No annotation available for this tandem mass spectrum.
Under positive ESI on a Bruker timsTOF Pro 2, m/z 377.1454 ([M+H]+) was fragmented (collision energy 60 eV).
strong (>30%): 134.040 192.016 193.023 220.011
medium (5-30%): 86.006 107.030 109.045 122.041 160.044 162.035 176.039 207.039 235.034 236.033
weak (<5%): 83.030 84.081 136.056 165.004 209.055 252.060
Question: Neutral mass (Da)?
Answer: 376.1369
Question: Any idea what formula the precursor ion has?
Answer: C18H22FN4O2S+
Question: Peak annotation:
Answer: 235.034 C11H8FN2OS+, 207.039 C10H8FN2S+, 193.023 C9H6FN2S+, 192.016 C9H5FN2S+, 109.045 C7H6F+
Question: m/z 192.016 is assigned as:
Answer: C9H5FN2S+
Question: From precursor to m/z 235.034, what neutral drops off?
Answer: C7H14N2O
Question: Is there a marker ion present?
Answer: 109.045 = fluorobenzyl; 84.081 = tetrahydropyridinium (piperidine type)
Question: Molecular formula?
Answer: C18H21FN4O2S
Question: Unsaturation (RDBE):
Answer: 10
Question: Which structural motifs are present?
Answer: amide, thioether, benzene ring, piperidine, imidazole, aryl fluoride
Question: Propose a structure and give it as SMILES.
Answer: CSc1ncc(C(=O)NC2CCN(C(C)=O)CC2)n1-c1ccc(F)cc1
Question: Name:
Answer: N-(1-acetylpiperidin-4-yl)-1-(4-fluorophenyl)-2-(methylsulfanyl)-1H-imidazole-5-carboxamide
